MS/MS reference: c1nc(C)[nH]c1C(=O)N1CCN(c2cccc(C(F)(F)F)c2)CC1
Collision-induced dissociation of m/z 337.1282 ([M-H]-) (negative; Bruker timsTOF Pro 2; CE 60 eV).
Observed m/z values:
mz 165.048 intens 50
mz 165.044 intens 24
mz 161.021 intens 26
mz 160.039 intens 999
mz 150.069 intens 38
mz 120.032 intens 22
mz 120.026 intens 150
mz 100.019 intens 22
mz 81.047 intens 680
Collision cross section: 183.5
